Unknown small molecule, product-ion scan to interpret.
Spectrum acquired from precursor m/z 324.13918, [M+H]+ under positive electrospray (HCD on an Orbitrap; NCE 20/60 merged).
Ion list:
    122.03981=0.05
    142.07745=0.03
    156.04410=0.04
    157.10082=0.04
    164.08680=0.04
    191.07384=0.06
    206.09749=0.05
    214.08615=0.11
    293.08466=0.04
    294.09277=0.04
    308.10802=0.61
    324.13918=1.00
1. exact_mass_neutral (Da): 323.1322
2. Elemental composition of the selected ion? C20H19FNO2+
3. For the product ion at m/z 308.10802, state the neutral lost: CH4
4. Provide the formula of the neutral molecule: C20H18FNO2
5. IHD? 12
6. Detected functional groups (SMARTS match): benzene ring, pyridine, aryl fluoride
7. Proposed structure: CC(C)c1cc(O)c(-c2ccccc2)c(=O)n1-c1ccc(F)cc1
